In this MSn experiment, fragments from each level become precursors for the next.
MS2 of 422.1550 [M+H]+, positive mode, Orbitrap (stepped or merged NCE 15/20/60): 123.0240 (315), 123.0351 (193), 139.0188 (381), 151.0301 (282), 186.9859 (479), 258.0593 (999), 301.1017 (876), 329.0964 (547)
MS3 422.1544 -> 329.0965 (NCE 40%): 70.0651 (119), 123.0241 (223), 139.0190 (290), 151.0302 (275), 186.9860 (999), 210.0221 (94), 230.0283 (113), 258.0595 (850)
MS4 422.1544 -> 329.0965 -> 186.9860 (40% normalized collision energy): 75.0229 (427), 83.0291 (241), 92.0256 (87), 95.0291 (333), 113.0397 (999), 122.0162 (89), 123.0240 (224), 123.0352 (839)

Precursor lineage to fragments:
C20H25FN3O4S+ -(C6H7N)-> C14H18FN2O4S+ -(C7H14N2O)-> C7H4FO3S+
{"formula": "C20H24FN3O4S", "smiles": "CCN(CC)S(=O)(=O)c1cc(C(=O)NC(C)C(=O)Nc2ccccc2)ccc1F"}
